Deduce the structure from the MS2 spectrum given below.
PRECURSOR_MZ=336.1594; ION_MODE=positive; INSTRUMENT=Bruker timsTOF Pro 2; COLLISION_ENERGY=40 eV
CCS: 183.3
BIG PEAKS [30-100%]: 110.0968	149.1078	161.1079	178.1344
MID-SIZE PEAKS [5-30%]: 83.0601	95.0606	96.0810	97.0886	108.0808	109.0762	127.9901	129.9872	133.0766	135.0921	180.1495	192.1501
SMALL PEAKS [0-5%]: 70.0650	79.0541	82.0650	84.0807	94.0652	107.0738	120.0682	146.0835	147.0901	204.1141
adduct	[M+H]+
formula	C16H22ClN5O
smiles	CN1CCCC(CNC(=O)c2cc(Cl)c[nH]2)C1c1ccnn1C
name	4-chloro-N-{[(2R,3S)-1-methyl-2-(1-methyl-1H-pyrazol-5-yl)piperidin-3-yl]methyl}-1H-pyrrole-2-carboxamide
